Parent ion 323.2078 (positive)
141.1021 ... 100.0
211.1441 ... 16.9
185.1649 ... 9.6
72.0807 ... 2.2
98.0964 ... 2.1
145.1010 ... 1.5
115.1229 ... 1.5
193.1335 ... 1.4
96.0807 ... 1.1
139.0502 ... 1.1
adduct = [M+H]+
neutral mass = 322.2005
candidate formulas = C16H26N4O3 (+0.1 ppm), C16H34O2S2 (+1.6 ppm), C11H27ClN8O (+2.8 ppm); 9 CHNOPSFCl formulas within 5 ppm
formula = C16H26N4O3
fragments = 211.1441 C11H19N2O2+; 185.1649 C10H21N2O+; 141.1021 C7H13N2O+
smiles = C1CC(CNC(=O)C(C)C)CN(C(=O)Nc2c(C)noc2C)C1
name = N-(3,5-dimethyl-1,2-oxazol-4-yl)-3-[(2-methylpropanamido)methyl]piperidine-1-carboxamide
instrument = Orbitrap ID-X
collision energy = NCE 30%
